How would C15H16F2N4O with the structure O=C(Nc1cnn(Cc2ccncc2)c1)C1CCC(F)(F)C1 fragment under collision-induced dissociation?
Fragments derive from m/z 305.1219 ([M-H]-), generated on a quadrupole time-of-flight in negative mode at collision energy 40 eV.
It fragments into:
- tall [above 30% of base peak]: 108.021 [C4H2N3O-]
- medium [5-30%]: 193.063
